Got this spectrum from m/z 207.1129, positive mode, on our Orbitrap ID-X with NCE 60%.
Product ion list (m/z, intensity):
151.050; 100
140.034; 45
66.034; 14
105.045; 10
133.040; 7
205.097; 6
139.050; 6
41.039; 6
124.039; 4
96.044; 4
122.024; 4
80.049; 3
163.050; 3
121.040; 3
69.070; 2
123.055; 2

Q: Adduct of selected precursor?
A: [M+H]+
Q: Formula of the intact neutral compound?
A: C11H14N2O2
Q: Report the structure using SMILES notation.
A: CC1CCN(c2cc(C(=O)O)ccn2)C1
